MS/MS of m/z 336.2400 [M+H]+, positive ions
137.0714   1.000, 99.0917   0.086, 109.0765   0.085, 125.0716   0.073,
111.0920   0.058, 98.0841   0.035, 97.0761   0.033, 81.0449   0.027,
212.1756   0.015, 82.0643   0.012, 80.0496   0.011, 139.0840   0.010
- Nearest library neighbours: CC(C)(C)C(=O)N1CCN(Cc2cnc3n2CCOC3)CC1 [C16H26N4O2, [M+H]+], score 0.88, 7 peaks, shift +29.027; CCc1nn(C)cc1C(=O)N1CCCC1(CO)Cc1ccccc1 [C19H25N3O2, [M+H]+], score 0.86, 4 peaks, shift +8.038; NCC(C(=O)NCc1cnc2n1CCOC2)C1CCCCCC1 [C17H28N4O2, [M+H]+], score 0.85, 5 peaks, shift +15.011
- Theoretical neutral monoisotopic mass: 335.2321
- Molecular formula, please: C17H29N5O2
- What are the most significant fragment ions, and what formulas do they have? 137.0714 C7H9N2O+, 109.0765 C6H9N2+, 99.0917 C5H11N2+
- Which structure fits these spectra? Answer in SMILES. CCC(C)NC(=O)CN1CCN(Cc2cnc3n2CCOC3)CC1
- MS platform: Bruker timsTOF Pro 2
- Which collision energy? 40 eV
- CCS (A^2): 191.8
